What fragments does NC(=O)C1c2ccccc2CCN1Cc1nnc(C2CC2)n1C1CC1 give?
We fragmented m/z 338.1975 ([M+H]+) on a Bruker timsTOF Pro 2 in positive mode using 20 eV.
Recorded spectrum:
>30% | 293.177 [C18H21N4+] 338.198 [C19H24N5O+]
5-30% | 132.081 [C9H10N+] 162.103 [C9H12N3+] 189.103 [C11H13N2O+]
<5% | 161.108 [C10H13N2+]
CCS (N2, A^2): 182.7
